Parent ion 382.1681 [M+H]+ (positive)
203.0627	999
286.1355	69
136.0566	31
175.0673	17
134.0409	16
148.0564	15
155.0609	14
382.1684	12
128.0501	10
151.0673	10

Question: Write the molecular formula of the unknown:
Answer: C20H20FN5O2
Question: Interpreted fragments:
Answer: 286.1355 C16H17FN3O+; 203.0627 C11H8FN2O+
Question: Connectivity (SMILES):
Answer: Cc1c(C(=O)N2CCC(Oc3cnccn3)CC2)cnn1-c1ccccc1F
Question: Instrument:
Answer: Bruker timsTOF Pro 2
Question: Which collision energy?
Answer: stepped 20/40/60 eV
Question: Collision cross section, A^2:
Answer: 196.7
